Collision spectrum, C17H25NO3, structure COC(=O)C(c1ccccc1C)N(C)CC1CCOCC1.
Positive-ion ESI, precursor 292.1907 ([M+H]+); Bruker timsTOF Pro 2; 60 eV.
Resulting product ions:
S, > 30 %: m/z 103.055	91.055	105.071	135.081	119.050	77.039
M, 5–30 %: m/z 79.055	121.065
W, ≤ 5 %: m/z 107.086	65.039	105.034	102.046
